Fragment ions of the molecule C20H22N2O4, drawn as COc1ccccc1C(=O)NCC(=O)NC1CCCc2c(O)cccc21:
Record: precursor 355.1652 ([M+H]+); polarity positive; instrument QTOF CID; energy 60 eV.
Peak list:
# ProductMz|Abundance
77.039|37
79.055|5
91.054|24
92.026|10
107.049|32
117.071|7
119.086|15
120.022|3
128.061|5
132.057|16
135.044|100
147.081|35
